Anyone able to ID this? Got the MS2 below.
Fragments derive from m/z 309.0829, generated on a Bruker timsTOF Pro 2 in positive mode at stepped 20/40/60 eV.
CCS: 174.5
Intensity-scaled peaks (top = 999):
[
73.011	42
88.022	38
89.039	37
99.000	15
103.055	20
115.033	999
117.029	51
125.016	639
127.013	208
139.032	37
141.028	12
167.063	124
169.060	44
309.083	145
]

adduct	[M+H]+
formula	C15H17ClN2OS
smiles	Cc1csc(NC(=O)C(c2ccc(Cl)cc2)C(C)C)n1
